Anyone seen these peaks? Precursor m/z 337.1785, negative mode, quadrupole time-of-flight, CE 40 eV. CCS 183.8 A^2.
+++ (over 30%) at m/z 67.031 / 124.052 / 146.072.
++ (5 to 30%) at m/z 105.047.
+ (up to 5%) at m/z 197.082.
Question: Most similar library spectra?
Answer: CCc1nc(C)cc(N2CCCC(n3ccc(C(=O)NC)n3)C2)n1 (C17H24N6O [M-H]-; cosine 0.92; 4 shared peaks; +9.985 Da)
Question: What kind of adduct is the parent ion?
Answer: [M-H]-
Question: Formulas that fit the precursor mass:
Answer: C18H22N6O (+0.8 ppm), C16H32FO2PS (+3.9 ppm), C14H30N2O5S (-5.2 ppm); 36 CHNOPSFCl formulas within 10 ppm
Question: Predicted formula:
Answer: C18H22N6O
Question: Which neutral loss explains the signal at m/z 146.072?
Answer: C10H13N3O
Question: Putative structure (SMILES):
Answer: CNC(=O)c1ccn(C2CCCN(c3cc(C)nc(C)c3C#N)C2)n1
